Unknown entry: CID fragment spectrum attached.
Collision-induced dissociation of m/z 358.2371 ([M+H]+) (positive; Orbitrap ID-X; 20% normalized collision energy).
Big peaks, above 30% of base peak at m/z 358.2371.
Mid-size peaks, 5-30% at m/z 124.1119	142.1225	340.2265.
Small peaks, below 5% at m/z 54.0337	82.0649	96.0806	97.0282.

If [M+H]+ is correct, the neutral compound is 358.2371 - 1.0073 = 357.2298 Da.
Only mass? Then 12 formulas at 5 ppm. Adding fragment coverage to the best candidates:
C17H32ClN5O +0.8 ppm, 93%
C22H31NO3 -1.6 ppm, 100%
C15H31N7OS -3.5 ppm, 93%
Looks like C22H31NO3 is the answer: fragments fit, -1.6 ppm, RDBE 8.
Consistent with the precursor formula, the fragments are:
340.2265 C22H30NO2+, loss of water (H2O)
142.1225 C8H16NO+, loss of C14H16O2
124.1119 C8H14N+, loss of C14H18O3
97.0282 C5H5O2+, loss of C17H27NO
82.0649 C5H8N+, loss of C17H24O3
Fragment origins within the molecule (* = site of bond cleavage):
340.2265 *C(C(=O)OCC#CCN(CC)CC)(c1ccccc1)C1CCCCC1
142.1225 *OCC#CCN(CC)CC
124.1119 *CC#CCN(CC)CC
97.0282 *CC#CCOC(*)=O
Solution: oxybutynin (C22H31NO3), SMILES CCN(CC)CC#CCOC(=O)C(O)(c1ccccc1)C1CCCCC1.
Which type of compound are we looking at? Benzenoids > Benzene and substituted derivatives
